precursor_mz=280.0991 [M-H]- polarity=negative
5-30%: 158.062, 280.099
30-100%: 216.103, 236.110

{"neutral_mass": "281.1063", "formula": "C14H16FNO4", "neutral_losses": "CO2 (carbon dioxide) to 236.110", "rdbe": "7", "smiles": "O=C(CC1CCOCC1)Nc1ccc(C(=O)O)cc1F", "name": "3-fluoro-4-[2-(oxan-4-yl)acetamido]benzoic acid", "instrument": "Bruker timsTOF Pro 2", "collision_energy": "20 eV", "ccs": "184.9"}
